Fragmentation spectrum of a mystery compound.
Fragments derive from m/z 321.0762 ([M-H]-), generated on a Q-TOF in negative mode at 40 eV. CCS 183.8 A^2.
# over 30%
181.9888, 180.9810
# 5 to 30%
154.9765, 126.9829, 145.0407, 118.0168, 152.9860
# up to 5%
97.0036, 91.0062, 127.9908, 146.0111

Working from [M-H]-: M = 321.0762 + 1.0073 = 322.0835 Da.
Taking C14H15ClN4O3 from the 85 candidates at 10 ppm (+0.6 ppm error, RDBE 9).
Going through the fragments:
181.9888 C7H3ClN2O2-, loss of C7H11N2O
180.9810 C7H2ClN2O2-, loss of C7H12N2O
152.9860 C6H2ClN2O-, loss of C8H12N2O2
Fragments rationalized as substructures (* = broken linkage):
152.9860 *NC(=O)c1cnc(*)c(Cl)c1
Best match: Cc1noc(CNC(=O)c2cnc(OCC3CC3)c(Cl)c2)n1 [C14H15ClN4O3]
